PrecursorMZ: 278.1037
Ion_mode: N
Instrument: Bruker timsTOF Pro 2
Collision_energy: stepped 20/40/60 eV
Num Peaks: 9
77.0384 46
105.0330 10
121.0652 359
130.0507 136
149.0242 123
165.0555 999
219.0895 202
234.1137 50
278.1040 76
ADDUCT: [M-H]-
FORMULA: C14H17NO5
FRAGMENTS: 234.1137 C13H16NO3-; 219.0895 C12H13NO3-; 130.0507 C5H8NO3-; 121.0652 C8H9O-; 77.0384 C6H5-
NEUTRAL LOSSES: CO2 (carbon dioxide) to 234.1137
SMILES: COC(C(=O)N1CCOCC1C(=O)O)c1ccccc1
